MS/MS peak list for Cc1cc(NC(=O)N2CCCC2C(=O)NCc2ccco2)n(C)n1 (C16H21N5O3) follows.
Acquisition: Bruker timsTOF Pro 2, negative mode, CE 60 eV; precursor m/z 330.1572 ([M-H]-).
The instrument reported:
>30%	113.072,96.046
5-30%	67.019,94.030,193.098,79.019,111.056,165.066,85.041,95.049
<5%	191.083,110.073,78.034
Ion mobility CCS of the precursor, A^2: 180.8
